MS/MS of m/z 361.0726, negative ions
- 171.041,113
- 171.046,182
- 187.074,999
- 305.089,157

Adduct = [M+Cl]-
Neutral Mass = 326.1042
Formula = C16H14F4N2O
Smiles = CCC(C(=O)Nc1ccncc1F)c1cccc(C(F)(F)F)c1
Instrument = Bruker timsTOF Pro 2
Collision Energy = 40 eV
Ccs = 180.8
